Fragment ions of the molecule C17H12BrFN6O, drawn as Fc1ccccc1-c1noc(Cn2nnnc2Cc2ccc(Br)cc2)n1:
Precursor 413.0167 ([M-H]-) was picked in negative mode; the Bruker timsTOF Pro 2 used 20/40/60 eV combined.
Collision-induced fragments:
major (above 30% of base peak) at m/z 236.9796,413.0126 [C17H11BrFN6O-].
moderate (5-30%) at m/z 78.9187 [Br-],166.0575,204.0207.
minor (below 5%) at m/z 342.9863.
